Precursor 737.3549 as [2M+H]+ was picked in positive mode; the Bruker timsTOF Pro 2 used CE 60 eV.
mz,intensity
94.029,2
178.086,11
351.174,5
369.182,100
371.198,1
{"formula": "C21H24N2O4", "smiles": "c1ccccc1C1CN(C(=O)c2cc(O)nc(CC(C)C)c2)CC1C(=O)O", "name": "(3S,4R)-1-[2-hydroxy-6-(2-methylpropyl)pyridine-4-carbonyl]-4-phenylpyrrolidine-3-carboxylic acid"}
